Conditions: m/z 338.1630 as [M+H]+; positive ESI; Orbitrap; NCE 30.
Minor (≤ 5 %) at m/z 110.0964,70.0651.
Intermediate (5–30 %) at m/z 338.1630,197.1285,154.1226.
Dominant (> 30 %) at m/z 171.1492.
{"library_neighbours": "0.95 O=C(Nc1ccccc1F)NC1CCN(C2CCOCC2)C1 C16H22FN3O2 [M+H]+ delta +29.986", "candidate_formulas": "C17H24ClN3O2 (+0.1 ppm), C12H21F2N5O4 (-1.3 ppm), C13H22F3N5S (+2.7 ppm), C15H28FNO2S2 (+3.5 ppm), C11H24F4N3O2P (+4.4 ppm); 18 CHNOPSFCl formulas within 5 ppm", "formula": "C17H24ClN3O2", "fragments": "197.1285 C10H17N2O2+; 171.1492 C9H19N2O+; 154.1226 C9H16NO+", "rdbe": "7", "smiles": "O=C(NCc1ccc(Cl)cc1)NC1CCN(C2CCOCC2)C1"}
